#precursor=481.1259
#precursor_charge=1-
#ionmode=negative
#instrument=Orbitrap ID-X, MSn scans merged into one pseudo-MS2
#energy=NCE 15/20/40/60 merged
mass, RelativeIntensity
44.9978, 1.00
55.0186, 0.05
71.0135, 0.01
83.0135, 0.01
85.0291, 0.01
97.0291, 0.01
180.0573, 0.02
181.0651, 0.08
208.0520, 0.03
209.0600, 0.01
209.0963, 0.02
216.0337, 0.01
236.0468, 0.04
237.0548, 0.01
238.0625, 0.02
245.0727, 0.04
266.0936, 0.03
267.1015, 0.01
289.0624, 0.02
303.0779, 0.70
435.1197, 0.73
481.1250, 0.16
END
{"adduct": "[M+HCOO]-", "formula": "C22H25ClO7", "neutral_losses": "CH2O2 (formic acid from the adduct) to 435.1197", "class": "Benzenoids > Benzene and substituted derivatives > Diphenylmethanes", "name": "Ertugliflozin", "smiles": "CCOc1ccc(Cc2cc(C34OCC(CO)(O3)C(O)C(O)C4O)ccc2Cl)cc1"}
